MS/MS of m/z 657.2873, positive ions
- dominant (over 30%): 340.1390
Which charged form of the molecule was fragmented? [2M+Na]+. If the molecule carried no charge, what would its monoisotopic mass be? 317.1488. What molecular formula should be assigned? C15H19N5O3. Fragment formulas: 340.1390 C15H19N5NaO3+. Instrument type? Bruker timsTOF Pro 2. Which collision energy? 20 eV. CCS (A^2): 247.0.
